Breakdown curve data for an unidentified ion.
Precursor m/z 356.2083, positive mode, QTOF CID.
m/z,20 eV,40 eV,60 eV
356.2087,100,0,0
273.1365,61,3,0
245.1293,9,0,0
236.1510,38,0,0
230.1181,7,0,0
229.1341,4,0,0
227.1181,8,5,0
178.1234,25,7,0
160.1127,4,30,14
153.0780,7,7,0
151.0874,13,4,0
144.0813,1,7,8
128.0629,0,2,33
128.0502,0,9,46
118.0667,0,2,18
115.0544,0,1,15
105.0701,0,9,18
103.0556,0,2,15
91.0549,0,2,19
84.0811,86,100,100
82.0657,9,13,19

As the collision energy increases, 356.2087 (C19H26N5O2+) gives way to 84.0811 (C5H10N+) as the dominant ion.
1. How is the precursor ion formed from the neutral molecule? [M+H]+
2. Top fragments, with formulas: 273.1365 C14H17N4O2+, 236.1510 C11H18N5O+, 178.1234 C11H16NO+, 160.1127 C11H14N+, 128.0629 C10H8+, 128.0502 C9H6N+, 118.0667 C8H8N+, 115.0544 C9H7+
3. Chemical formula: C19H25N5O2
4. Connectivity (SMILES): CC1CN(C(=O)c2cn(C3CCNCC3)nn2)CC(c2ccccc2)O1
